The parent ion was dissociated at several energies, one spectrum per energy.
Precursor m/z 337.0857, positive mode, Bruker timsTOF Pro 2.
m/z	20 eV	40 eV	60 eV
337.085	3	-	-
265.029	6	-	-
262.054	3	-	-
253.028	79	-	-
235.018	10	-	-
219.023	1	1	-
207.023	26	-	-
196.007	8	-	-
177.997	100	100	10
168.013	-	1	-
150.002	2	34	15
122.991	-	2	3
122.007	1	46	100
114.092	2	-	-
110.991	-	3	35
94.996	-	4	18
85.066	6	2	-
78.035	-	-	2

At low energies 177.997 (C8H4NO2S+) dominates the spectrum; 122.007 (C6H4NS+) does so at high energies.
What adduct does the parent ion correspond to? [M+H]+. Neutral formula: C15H16N2O5S. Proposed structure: O=C(O)CN(C(=O)c1ncoc1-c1cccs1)C1CCOCC1.
